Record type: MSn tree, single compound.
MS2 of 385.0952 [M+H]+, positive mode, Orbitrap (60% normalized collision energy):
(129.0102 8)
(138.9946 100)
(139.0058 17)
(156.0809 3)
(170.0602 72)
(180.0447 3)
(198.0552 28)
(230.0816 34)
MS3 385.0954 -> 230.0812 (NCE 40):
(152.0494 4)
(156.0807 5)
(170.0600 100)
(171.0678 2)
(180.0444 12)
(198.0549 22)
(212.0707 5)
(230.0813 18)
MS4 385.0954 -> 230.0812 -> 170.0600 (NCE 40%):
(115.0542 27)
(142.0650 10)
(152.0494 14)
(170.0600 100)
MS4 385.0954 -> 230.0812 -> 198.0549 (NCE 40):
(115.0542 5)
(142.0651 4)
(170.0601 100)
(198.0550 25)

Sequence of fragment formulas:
C20H18ClN2O4+ -(C7H6ClNO)-> C13H12NO3+ -(C2H4O2)-> C11H8NO+
C20H18ClN2O4+ -(C7H6ClNO)-> C13H12NO3+ -(CH4O)-> C12H8NO2+
1. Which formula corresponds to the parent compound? C20H17ClN2O4
2. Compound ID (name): Rebamipide methyl ester
3. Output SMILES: COC(=O)C(Cc1cc(=O)[nH]c2ccccc12)NC(=O)c1ccc(Cl)cc1
